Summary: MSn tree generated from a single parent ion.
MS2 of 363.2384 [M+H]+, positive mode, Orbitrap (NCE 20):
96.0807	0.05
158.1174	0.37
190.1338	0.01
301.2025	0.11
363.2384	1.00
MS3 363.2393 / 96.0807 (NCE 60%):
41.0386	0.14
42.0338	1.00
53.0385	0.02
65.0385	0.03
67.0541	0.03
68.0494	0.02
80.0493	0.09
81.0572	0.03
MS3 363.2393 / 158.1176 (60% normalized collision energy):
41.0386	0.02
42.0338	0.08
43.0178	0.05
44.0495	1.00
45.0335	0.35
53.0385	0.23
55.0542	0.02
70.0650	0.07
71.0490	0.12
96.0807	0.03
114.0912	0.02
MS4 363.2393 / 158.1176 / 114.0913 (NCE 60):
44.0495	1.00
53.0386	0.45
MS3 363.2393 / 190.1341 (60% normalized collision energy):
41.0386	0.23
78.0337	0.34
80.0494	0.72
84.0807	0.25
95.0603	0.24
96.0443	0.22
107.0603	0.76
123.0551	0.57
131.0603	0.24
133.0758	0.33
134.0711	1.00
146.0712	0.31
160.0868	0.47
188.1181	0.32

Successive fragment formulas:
C19H31N4O3+, minus C13H21N3O3 gives C6H10N+
C19H31N4O3+, minus C11H15N3O gives C8H16NO2+, minus C2H4O gives C6H12NO+
C19H31N4O3+, minus C8H15NO3 gives C11H16N3+
1. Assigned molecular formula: C19H30N4O3
2. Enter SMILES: O=C(CN1CCC(OCCO)CC1)Nc1ccc(N2CCCCC2)nc1
